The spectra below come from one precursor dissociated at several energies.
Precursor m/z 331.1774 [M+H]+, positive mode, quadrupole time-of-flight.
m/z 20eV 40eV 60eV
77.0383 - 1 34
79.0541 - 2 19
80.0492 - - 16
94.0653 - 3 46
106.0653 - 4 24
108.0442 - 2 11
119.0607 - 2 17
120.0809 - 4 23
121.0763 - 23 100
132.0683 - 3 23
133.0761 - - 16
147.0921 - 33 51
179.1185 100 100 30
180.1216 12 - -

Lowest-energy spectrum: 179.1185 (C10H15N2O+) on top. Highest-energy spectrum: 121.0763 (C7H9N2+) on top.
1. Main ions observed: 179.1185 C10H15N2O+, 147.0921 C9H11N2+, 133.0761 C8H9N2+, 132.0683 C8H8N2+, 121.0763 C7H9N2+, 120.0809 C8H10N+, 119.0607 C7H7N2+, 108.0442 C6H6NO+
2. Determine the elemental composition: C17H22N4O3
3. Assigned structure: COCCn1cc2c(n1)C(NC(=O)c1cc(OC)ccn1)CCC2
